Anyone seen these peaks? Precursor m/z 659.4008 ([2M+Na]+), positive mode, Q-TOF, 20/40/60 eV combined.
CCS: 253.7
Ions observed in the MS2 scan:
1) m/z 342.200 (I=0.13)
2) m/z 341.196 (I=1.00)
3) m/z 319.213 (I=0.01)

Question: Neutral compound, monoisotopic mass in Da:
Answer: 318.2056
Question: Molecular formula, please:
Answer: C17H26N4O2
Question: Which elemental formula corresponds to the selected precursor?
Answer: C34H52N8NaO4+
